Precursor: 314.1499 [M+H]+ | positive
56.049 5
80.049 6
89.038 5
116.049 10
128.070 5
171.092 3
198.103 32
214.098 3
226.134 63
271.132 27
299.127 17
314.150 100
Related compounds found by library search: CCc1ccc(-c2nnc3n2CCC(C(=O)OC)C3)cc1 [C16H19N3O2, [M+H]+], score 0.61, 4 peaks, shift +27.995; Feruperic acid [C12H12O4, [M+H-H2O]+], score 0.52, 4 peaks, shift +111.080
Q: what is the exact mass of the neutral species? 313.1426
Suggest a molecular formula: C17H19N3O3
SMILES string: c1cc(OC)ccc1-c1cc(N2CCCC(C(=O)O)C2)ncn1
Which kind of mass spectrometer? Orbitrap ID-X, MSn scans merged into one pseudo-MS2
Energy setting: NCE 20/40/60/75 merged
